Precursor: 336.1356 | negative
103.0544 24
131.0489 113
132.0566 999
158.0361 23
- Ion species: [M-H]-
- Top-ranked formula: C19H19N3O3
- Tentative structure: C(CC(=O)Nc1nc2ccccc2n1CC)c1ccccc1C(=O)O
- Instrument: Bruker timsTOF Pro 2
- Energy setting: 60 eV
- Collision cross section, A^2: 191.6
